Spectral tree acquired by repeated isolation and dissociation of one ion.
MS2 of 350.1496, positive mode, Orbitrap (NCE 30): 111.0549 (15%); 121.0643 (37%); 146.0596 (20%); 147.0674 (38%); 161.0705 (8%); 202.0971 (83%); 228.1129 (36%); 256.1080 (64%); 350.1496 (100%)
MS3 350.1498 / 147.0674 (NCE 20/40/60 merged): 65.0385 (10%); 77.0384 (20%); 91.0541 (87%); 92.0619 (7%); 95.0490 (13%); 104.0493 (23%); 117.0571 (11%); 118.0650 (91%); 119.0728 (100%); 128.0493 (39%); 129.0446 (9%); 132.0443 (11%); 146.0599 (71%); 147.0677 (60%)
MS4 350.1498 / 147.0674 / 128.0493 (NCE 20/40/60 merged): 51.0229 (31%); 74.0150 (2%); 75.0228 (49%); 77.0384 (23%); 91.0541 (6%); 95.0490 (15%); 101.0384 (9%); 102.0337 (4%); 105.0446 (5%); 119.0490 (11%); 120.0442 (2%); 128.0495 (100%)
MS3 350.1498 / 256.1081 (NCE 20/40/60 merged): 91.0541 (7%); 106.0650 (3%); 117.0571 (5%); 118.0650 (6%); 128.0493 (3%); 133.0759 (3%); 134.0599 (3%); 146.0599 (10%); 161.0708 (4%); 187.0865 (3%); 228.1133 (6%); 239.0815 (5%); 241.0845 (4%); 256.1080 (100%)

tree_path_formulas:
C20H20N3O3+, minus C11H11N2O2 gives C9H9NO+, minus H3O gives C9H6N+
C20H20N3O3+, minus C6H6O gives C14H14N3O2+
{"adduct": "[M+H]+", "formula": "C20H19N3O3", "smiles": "c1(NC(=O)C(C)Oc2ccccc2)ccc(Oc2ccc(C)nn2)cc1"}
